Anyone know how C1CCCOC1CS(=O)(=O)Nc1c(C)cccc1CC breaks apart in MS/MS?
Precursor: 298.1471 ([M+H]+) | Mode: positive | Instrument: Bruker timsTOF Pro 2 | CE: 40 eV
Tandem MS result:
Tall (> 30 %): 119.073,120.081,134.097,135.104,150.091. Medium (5–30 %): 81.069,91.054,115.054,117.070,148.112,182.064. Short (≤ 5 %): 133.089.
Ion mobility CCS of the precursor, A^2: 171.7
